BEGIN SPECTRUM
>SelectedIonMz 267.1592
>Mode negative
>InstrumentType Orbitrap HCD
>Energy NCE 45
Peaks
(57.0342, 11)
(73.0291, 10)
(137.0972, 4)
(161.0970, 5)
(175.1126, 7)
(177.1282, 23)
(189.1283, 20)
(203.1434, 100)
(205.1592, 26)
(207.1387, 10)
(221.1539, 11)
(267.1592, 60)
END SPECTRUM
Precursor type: [M-H]-. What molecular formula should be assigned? C15H24O4. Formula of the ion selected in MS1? C15H23O4-. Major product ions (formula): 221.1539 C14H21O2-; 207.1387 C13H19O2-; 205.1592 C14H21O-; 203.1434 C14H19O-; 189.1283 C13H17O-; 177.1282 C12H17O-; 73.0291 C3H5O2-; 57.0342 C3H5O-. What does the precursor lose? CH2O2 (formic acid (or H2O + CO)) to 221.1539. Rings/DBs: 4. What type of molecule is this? Prenol lipids / Sesquiterpenoids. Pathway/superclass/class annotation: Terpenoids > Sesquiterpenoids. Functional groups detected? carboxylic acid, alcohol. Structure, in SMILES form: C=C(C(=O)O)C1CCC2(C)CCC(O)C(C)(O)C2C1. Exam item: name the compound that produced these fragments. 3alpha-hydroxyilicic acid. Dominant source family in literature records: Asteraceae.
